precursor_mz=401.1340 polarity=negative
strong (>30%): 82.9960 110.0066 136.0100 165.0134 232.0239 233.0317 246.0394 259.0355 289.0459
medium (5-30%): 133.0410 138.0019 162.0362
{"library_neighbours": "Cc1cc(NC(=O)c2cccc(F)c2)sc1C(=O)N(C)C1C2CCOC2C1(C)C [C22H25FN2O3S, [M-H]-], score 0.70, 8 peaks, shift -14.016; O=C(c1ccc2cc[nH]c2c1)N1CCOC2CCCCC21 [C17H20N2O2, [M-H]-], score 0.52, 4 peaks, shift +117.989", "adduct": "[M-H]-", "neutral_mass": "402.1413", "candidate_formulas": "C21H23FN2O3S (-0.2 ppm), C22H27O3PS (-1.4 ppm), C16H30Cl2FN2O2P (+1.7 ppm), C8H23Cl2F3N10O (+6.8 ppm), C16H20F6N2O3 (+8.6 ppm); 161 CHNOPSFCl formulas within 10 ppm", "formula": "C21H23FN2O3S", "groups": "amide, benzene ring, thiophene, aryl fluoride", "smiles": "Cc1cc(NC(=O)c2cccc(F)c2)sc1C(=O)N1CC(C2CCOCC2)C1", "instrument": "Bruker timsTOF Pro 2", "collision_energy": "60 eV", "ccs": "207.6"}
